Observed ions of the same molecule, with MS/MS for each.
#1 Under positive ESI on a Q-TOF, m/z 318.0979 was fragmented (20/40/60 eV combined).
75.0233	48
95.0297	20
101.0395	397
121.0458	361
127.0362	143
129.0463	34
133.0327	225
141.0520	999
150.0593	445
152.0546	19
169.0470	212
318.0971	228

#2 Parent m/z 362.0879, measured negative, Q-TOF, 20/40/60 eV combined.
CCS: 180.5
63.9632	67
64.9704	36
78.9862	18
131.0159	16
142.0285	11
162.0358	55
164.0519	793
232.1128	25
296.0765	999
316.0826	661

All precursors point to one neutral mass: 317.0906 from 318.0979 as [M+H]+; 317.0897 from 362.0879 as [M+HCOO]-.
Give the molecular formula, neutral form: C14H17F2NO3S
Major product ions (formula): from the [M+HCOO]- precursor, 316.0826 C14H16F2NO3S-, 296.0765 C14H15FNO3S-, 164.0519 C9H7FNO-, 162.0358 C9H5FNO-, 63.9632 O2S-
Assigned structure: O=C(CCc1cc(F)ccc1F)NCC1CCS(=O)(=O)C1
Molecule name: 3-(2,5-difluorophenyl)-N-[(1,1-dioxo-1lambda6-thiolan-3-yl)methyl]propanamide
